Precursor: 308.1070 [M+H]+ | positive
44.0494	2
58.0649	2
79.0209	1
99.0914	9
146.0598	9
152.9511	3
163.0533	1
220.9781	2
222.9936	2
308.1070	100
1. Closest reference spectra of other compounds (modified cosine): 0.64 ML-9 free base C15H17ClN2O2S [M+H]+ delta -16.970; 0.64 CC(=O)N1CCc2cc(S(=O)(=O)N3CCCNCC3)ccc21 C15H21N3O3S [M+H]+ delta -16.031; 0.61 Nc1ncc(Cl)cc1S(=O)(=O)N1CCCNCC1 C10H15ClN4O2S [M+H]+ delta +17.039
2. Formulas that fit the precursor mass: C22H13NO (0.0 ppm), C10H20ClF2NO5 (-0.3 ppm), C8H16F3N3O6 (+2.0 ppm), C14H17N3O3S (+2.2 ppm), C17H13F4N (+4.3 ppm); 24 CHNOPSFCl formulas within 5 ppm
3. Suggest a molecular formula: C14H17N3O3S
4. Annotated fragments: 146.0598 C9H8NO+; 99.0914 C5H11N2+
5. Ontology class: Organoheterocyclic compounds > Isoquinolines and derivatives > Isoquinolones and derivatives
6. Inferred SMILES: C1CN(S(=O)(=O)c2cccc3c(=O)[nH]ccc23)CCCN1
7. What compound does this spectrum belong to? Hydroxyfasudil
8. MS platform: Orbitrap ID-X
9. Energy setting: NCE 20
